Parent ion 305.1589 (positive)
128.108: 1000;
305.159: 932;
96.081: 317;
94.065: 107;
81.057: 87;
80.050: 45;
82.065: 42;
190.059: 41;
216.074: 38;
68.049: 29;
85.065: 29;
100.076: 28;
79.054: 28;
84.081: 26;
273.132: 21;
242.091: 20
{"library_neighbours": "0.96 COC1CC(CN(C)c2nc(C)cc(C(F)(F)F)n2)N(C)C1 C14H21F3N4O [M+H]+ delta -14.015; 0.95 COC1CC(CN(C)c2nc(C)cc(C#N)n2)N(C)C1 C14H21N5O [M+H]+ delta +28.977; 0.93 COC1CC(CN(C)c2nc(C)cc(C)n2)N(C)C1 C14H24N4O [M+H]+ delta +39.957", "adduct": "[M+H]+", "neutral_mass": "304.1511", "formula": "C13H19F3N4O", "smiles": "COC1CC(CN(C)c2nccc(C(F)(F)F)n2)N(C)C1", "instrument": "Bruker timsTOF Pro 2", "collision_energy": "20/40/60 eV combined", "ccs": "155.9"}
